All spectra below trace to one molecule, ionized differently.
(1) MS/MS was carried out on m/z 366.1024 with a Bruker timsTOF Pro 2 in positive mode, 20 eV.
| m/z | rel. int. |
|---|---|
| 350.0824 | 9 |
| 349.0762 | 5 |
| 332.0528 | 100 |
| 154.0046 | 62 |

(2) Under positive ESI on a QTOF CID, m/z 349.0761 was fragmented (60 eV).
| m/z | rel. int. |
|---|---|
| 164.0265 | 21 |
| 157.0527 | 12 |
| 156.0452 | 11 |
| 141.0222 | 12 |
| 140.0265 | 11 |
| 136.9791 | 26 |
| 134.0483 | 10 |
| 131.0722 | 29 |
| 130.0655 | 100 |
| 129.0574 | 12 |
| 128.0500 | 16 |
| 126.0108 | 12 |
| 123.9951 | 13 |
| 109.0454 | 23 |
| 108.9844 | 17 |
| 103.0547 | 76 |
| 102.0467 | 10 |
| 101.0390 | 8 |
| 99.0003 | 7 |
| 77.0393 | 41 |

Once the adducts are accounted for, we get 348.0686 from 366.1024 as [M+NH4]+; 348.0688 from 349.0761 as [M+H]+.
What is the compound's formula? C17H14ClFN2O3. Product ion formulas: from the [M+H]+ precursor, 164.0265 C9H7ClN+, 136.9791 C7H2ClO+, 130.0655 C9H8N+, 109.0454 C7H6F+, 103.0547 C8H7+. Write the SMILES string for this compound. NC(=O)c1ccc(Cl)c(NC(=O)C2(Oc3ccccc3F)CC2)c1.
